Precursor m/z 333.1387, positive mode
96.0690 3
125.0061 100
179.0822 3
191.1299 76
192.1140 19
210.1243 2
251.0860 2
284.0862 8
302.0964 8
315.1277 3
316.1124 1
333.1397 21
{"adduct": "[M+H]+", "formula": "C16H20N4O2S", "rdbe": "9", "smiles": "Cc1sccc1C(=O)NC1CCC(=O)N(C)C1c1ccnn1C", "name": "2-methyl-N-[(2R,3R)-1-methyl-2-(1-methyl-1H-pyrazol-5-yl)-6-oxopiperidin-3-yl]thiophene-3-carboxamide", "instrument": "Bruker timsTOF Pro 2", "collision_energy": "20 eV", "ccs": "181.4"}
